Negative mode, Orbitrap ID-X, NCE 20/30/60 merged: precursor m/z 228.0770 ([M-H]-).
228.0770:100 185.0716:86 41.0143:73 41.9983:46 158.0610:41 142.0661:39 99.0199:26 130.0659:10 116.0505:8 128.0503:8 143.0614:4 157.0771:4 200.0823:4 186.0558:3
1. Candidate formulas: C7H12ClN7 (0.0 ppm), C9H15ClF3N (-1.0 ppm), C7H11F4N3O (+2.0 ppm), C12H11N3O2 (-3.7 ppm)
2. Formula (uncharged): C12H11N3O2
3. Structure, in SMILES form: NC1=NC(=O)C(Cc2c[nH]c3ccccc23)O1
4. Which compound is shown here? (5R)-2-imino-5-(1H-indol-3-ylmethyl)-5H-1,3-oxazol-4-ol
5. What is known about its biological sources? Streptomyces griseus
